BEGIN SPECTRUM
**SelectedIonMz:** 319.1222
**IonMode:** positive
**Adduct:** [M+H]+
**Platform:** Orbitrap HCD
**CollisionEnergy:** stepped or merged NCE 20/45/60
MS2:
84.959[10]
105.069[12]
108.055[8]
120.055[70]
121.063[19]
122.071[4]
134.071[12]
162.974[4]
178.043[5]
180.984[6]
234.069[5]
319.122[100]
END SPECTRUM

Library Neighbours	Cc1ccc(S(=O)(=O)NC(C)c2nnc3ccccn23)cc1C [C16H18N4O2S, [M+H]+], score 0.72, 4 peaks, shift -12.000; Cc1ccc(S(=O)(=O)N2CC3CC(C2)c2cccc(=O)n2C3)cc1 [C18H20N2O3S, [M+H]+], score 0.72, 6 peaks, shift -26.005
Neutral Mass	318.1150
Formula	C15H18N4O2S
Fragments	134.071 C7H8N3+, 121.063 C6H7N3+, 120.055 C6H6N3+, 108.055 C5H6N3+, 105.069 C8H9+
Groups	sulfonamide, benzene ring, pyrimidine
Smiles	Cc1ccc(C)c(S(=O)(=O)N2CC(Nc3ncccn3)C2)c1
